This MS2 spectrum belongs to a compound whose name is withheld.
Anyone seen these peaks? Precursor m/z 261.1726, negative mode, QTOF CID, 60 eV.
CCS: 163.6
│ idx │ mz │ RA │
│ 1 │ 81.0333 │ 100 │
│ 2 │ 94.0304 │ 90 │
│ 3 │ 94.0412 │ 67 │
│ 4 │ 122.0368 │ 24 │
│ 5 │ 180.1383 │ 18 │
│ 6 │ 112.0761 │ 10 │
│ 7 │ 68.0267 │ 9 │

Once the [M-H]- adduct is accounted for, M = 261.1726 + 1.0073 = 262.1799 Da.
The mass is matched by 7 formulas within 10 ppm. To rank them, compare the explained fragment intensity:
C14H22N4O +2.0 ppm, 100%
C7H19FN10 +7.8 ppm, 93%
C11H23FN4O2 -2.4 ppm, 79%
C12H27N2O2P -4.3 ppm, 72%
C7H19FN10 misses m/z 122.0368; C14H22N4O gets it as C5H4N3O-.
C14H22N4O is favoured by the fragmentation data (+2.0 ppm; RDBE 6).
Can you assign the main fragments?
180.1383 C11H18NO-, loss of C3H3N3
122.0368 C5H4N3O-, loss of C9H17N
112.0761 C6H10NO-, loss of C8H11N3
94.0412 C4H4N3-, loss of C10H17NO
81.0333 C5H5O-, loss of C9H16N4
68.0267 C2H2N3-, loss of C12H19NO
Substructure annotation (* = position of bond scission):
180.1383 *CC(=O)N1CC(C)(C)C2CCCC21
122.0368 *C(=O)CCc1c[nH]nn1
94.0412 *CCc1c[nH]nn1
68.0267 *c1c[nH]nn1
Spectrum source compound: CC1(C)CN(C(=O)CCc2c[nH]nn2)C2CCCC21, C14H22N4O.
